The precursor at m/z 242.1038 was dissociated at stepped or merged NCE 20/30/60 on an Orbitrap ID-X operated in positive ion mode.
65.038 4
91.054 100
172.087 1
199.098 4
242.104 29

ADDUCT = [M+H]+
CANDIDATE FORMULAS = C12H11N5O (+0.7 ppm), C8H16FNO6 (+1.5 ppm), C9H20FNOS2 (-2.1 ppm), C9H12FN5O2 (-4.1 ppm); 5 CHNOPSFCl formulas within 5 ppm
FORMULA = C12H11N5O
DIAGNOSTIC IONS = 91.054 = benzyl/tropylium
CLASS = Imidazopyrimidines / Purines and purine derivatives
SMILES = Nc1nc(OCc2ccccc2)c2[nH]cnc2n1
NAME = o6-benzylguanine
